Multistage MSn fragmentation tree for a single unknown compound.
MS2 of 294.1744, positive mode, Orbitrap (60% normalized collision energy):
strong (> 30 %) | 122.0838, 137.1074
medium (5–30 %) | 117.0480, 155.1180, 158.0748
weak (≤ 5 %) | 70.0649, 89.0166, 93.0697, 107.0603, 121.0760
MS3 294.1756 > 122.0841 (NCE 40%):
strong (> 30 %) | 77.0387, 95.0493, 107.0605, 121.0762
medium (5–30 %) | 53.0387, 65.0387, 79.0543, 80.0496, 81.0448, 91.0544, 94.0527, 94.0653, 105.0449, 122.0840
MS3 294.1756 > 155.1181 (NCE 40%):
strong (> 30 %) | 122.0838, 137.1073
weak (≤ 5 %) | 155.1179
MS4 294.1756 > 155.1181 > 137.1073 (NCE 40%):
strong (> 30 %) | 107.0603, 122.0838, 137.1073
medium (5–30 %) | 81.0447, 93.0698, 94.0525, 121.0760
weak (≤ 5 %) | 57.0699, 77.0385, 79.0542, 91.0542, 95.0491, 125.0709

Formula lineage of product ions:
C14H24N5S+ -(C7H14N3S)-> C7H10N2+
What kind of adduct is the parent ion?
[M+H]+
Best-fit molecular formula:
C14H23N5S
In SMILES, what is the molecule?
C(C)Cc1nsc(N(C)Cc2cc(C(C)(C)C)n[nH]2)n1
